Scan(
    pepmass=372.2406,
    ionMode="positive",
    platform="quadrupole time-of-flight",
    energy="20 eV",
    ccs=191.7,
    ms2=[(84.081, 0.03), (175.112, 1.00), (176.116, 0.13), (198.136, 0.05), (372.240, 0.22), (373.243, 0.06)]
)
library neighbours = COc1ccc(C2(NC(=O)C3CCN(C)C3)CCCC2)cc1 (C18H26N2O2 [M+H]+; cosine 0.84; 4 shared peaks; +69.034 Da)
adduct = [M+H]+
candidate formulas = C15H32F3N5S (+0.7 ppm), C14H31F2N5O4 (-2.9 ppm), C20H29N5O2 (+3.2 ppm), C14H34FN5O3S (-8.9 ppm); 30 CHNOPSFCl formulas within 10 ppm
formula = C20H29N5O2
precursor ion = C20H30N5O2+
fragments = 198.136 C8H16N5O+; 175.112 C12H15O+; 84.081 C5H10N+
smiles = COc1ccc(C2(NC(=O)C(C)n3nnnc3C(C)(C)C)CCCC2)cc1
